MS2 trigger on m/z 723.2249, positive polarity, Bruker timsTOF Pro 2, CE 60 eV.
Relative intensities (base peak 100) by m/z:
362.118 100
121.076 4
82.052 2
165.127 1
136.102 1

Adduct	[2M+H]+
Neutral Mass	361.1096
Formula	C17H19N3O4S
Precursor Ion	C34H39N6O8S2+
Rdbe	10
Smiles	CN(CC1CCc2nccn2C1)S(=O)(=O)c1ccc2c(c1)C(=O)OC2
